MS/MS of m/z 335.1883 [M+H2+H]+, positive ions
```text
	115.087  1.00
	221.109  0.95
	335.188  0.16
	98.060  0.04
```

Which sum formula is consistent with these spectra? C17H21FN4O2. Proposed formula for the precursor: C17H24FN4O2+. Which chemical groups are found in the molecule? amide; tertiary amine; nitrile; benzene ring; aryl fluoride. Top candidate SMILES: CN(C)C1(CNC(=O)C(=O)Nc2ccc(F)c(C#N)c2)CCCC1. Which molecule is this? N'-(3-cyano-4-fluorophenyl)-N-{[1-(dimethylamino)cyclopentyl]methyl}ethanediamide. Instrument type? Bruker timsTOF Pro 2. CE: 20 eV. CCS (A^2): 173.8.
